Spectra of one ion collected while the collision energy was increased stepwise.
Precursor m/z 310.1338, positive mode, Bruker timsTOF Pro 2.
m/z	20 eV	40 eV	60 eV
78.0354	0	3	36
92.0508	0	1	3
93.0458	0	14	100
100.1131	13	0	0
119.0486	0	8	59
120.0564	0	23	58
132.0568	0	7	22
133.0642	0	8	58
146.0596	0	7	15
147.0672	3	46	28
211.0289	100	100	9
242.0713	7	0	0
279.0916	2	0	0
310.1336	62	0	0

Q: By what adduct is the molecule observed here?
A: [M+H]+
Q: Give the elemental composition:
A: C13H19N5O2S
Q: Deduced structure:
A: CC(C1CC1)N(C)S(=O)(=O)NCc1nnc2ccccn12
